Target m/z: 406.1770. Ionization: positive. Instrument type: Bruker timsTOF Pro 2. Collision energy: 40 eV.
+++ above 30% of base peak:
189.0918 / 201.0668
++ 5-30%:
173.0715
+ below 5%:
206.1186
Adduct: [M+H]+
Neutral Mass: 405.1689
Precursor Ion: C23H24N3O4+
Fragments: 201.0668 C11H9N2O2+; 189.0918 C12H13O2+; 173.0715 C10H9N2O+
Formula: C23H23N3O4
Rdbe: 14
Smiles: O=C(CCc1nc2ccccc2c(=O)[nH]1)N1CCCC1c1ccc2c(c1)OCCO2
Name: 2-{3-[2-(2,3-dihydro-1,4-benzodioxin-6-yl)pyrrolidin-1-yl]-3-oxopropyl}-3,4-dihydroquinazolin-4-one
